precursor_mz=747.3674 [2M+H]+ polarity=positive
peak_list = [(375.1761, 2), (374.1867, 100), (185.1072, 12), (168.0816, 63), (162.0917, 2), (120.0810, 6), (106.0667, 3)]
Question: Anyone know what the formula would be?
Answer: C23H23N3O2
Question: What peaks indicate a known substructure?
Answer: 120.0810 = phenylalanine immonium
Question: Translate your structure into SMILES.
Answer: c1(C(NC(=O)C(Cc2ccccc2)NC(C)=O)c2ccccc2)cccnc1
Question: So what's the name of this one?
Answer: (2S)-2-acetamido-3-phenyl-N-[phenyl(pyridin-3-yl)methyl]propanamide
Question: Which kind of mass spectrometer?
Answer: Bruker timsTOF Pro 2
Question: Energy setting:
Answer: 20/40/60 eV combined
Question: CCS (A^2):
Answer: 261.1
